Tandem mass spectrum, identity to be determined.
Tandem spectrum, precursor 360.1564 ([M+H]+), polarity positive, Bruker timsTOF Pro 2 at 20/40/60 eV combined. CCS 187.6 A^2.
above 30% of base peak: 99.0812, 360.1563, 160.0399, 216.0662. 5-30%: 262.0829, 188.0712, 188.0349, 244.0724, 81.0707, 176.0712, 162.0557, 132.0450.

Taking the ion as [M+H]+, the neutral mass is 360.1564 - 1.0073 = 359.1491 Da.
Accurate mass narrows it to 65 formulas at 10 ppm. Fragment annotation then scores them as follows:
C11H21N9O3S +0.9 ppm, 95%
C18H21N3O5 +2.8 ppm, 100%
C16H23F2N3O2S +3.4 ppm, 100%
C16H18FN7O2 -4.1 ppm, 91%
Rather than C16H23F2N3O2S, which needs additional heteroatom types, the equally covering C18H21N3O5 is selected (+2.8 ppm, RDBE 10).
What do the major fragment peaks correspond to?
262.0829 C12H12N3O4+, loss of C6H10O
244.0724 C12H10N3O3+, loss of C6H12O2
99.0812 C6H11O+, loss of C12H11N3O4
81.0707 C6H9+, loss of C12H13N3O5
Give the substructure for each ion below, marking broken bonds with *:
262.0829 *OC(=O)c1nnn(-c2ccc3c(c2)OCCO3)c1C
244.0724 *C(=O)c1nnn(-c2ccc3c(c2)OCCO3)c1C
99.0812 *CC1CCOCC1
Our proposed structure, Cc1c(C(=O)OCC2CCOCC2)nnn1-c1ccc2c(c1)OCCO2, matches the formula C18H21N3O5.
